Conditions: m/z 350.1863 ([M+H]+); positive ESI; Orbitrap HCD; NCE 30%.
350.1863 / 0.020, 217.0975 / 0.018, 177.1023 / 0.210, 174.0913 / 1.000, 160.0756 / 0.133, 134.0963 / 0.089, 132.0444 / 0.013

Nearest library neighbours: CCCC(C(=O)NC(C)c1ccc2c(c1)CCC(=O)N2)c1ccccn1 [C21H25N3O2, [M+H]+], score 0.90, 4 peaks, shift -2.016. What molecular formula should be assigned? C21H23N3O2. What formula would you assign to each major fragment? 177.1023 C10H13N2O+; 174.0913 C11H12NO+; 160.0756 C10H10NO+. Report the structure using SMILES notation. Cc1ccc(N2CC(NC(=O)N3CCCc4ccccc43)CC2=O)cc1.
